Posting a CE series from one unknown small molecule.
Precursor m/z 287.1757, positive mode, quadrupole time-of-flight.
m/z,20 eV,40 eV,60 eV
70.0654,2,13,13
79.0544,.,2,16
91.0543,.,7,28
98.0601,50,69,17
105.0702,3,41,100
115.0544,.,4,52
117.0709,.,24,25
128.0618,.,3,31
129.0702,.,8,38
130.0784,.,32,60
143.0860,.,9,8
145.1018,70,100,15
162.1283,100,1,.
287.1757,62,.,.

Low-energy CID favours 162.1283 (C11H16N+), whereas high-energy CID favours 105.0702 (C8H9+).
Anyone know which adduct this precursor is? [M+H]+. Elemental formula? C17H22N2O2. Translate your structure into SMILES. Cc1ccc(C2CCCN2C(=O)C2CCCC(=O)N2)cc1.
